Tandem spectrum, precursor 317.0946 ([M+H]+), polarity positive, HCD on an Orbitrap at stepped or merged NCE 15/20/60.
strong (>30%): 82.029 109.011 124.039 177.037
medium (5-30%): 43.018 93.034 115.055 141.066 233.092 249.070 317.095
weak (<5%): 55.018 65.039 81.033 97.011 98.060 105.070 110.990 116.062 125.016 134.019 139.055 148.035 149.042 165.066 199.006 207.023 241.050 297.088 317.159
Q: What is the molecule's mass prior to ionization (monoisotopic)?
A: 316.0882
Q: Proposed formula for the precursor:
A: C16H17N2O3S+
Q: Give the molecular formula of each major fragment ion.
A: 177.037 C10H9OS+; 124.039 C6H6NO2+; 109.011 C6H5S+; 82.029 C4H4NO+; 43.018 C2H3O+
Q: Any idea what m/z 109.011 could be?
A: C6H5S+
Q: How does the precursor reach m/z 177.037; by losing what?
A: C6H8N2O2
Q: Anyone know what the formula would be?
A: C16H16N2O3S
Q: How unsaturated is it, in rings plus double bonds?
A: 10
Q: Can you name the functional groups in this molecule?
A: amide; furan; thiophene
Q: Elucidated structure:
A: Cc1noc(C)c1C(=O)NCC(c1ccco1)c1cccs1
